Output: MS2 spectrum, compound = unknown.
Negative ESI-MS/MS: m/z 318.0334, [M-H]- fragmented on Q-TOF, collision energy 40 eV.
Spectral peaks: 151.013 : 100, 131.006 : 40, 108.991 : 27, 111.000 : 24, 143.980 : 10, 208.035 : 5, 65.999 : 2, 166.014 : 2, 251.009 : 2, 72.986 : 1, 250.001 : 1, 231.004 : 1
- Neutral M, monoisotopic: 319.0402
- Give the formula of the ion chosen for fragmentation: C12H8F4N3OS-
- MS2 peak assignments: 208.035 C9H7FN3S-; 108.991 C3F3O-
- Suggest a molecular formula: C12H9F4N3OS
- Proposed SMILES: O=C(CC(F)(F)F)Nc1nnc(Cc2ccc(F)cc2)s1
- Name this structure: 3,3,3-trifluoro-N-{5-[(4-fluorophenyl)methyl]-1,3,4-thiadiazol-2-yl}propanamide
